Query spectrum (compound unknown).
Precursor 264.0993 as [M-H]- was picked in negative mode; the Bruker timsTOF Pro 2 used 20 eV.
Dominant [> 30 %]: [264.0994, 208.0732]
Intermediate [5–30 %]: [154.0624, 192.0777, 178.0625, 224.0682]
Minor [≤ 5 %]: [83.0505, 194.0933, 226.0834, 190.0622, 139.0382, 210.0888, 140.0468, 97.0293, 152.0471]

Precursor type [M-H]-; M(neutral) = 264.0993 + 1.0073 = 265.1066 Da.
Formula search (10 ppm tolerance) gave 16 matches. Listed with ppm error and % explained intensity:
C12H15N3O4 +1.2 ppm, 100%
C10H17F2N3OS +2.0 ppm, 100%
C7H16ClN7O2 +4.4 ppm, 98%
C10H20NO5P -5.0 ppm, 99%
C11H18F2NO2P +8.5 ppm, 99%
Tie-break: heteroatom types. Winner C12H15N3O4 (+1.2 ppm, RDBE 7); runner-up C10H17F2N3OS needs more element kinds.
Candidate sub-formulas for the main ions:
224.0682 C9H10N3O4-, loss of C3H4
208.0732 C9H10N3O3-, loss of C3H4O
192.0777 C9H10N3O2-, loss of C3H4O2
178.0625 C8H8N3O2-, loss of C4H6O2
154.0624 C6H8N3O2-, loss of C6H6O2
So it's C#CCOCCC(=O)Nc1cc(C(=O)OC)nn1C, which fits C12H15N3O4.
